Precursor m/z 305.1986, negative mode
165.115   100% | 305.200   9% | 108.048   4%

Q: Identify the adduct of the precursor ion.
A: [M-H]-
Q: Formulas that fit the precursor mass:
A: C16H26N4O2 (+1.0 ppm), C9H26N10S (-1.3 ppm), C15H31ClN2O2 (-5.0 ppm), C15H30O6 (+5.3 ppm); 12 CHNOPSFCl formulas within 10 ppm
Q: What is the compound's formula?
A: C16H26N4O2
Q: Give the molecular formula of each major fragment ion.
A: 165.115 C8H13N4-
Q: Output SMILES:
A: CN1CCN(C(=O)CCC2CCCCO2)CC1c1ncc[nH]1
Q: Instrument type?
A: Bruker timsTOF Pro 2
Q: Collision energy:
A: stepped 20/40/60 eV
Q: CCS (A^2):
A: 174.6
